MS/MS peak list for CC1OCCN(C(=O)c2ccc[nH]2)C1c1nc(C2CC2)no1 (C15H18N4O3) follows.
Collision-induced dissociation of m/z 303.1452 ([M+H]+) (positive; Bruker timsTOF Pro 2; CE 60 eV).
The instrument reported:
72.081 3
80.051 2
82.066 10
94.029 100
100.076 52
